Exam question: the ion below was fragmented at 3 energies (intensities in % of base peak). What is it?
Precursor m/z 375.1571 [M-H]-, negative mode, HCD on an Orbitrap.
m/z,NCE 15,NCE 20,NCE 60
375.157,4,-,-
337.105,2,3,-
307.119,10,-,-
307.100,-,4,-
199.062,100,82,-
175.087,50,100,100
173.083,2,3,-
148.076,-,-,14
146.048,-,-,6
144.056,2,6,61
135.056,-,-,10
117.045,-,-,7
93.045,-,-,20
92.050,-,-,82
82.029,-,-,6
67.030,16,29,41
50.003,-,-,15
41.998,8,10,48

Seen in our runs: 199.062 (C10H7N4O-) tops the low-energy scan, 175.087 (C10H11N2O-) tops the high-energy scan.
Q: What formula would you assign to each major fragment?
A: 307.119 C17H15N4O2-; 199.062 C10H7N4O-; 175.087 C10H11N2O-; 148.076 C9H10NO-; 144.056 C8H6N3-; 92.050 C6H6N-; 67.030 C3H3N2-; 50.003 C3N-
Q: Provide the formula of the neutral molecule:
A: C20H20N6O2
Q: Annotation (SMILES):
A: O=C(NCc1cccnc1-n1ccnc1)Nc1cccc(C(=O)NC2CC2)c1
